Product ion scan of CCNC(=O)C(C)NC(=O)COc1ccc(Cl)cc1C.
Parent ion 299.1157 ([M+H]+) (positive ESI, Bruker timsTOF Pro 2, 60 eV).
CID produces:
x=125.0159; rel_int=999
x=89.0388; rel_int=289
x=98.9997; rel_int=128
x=91.0548; rel_int=81
x=155.0269; rel_int=61
CCS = 173.9
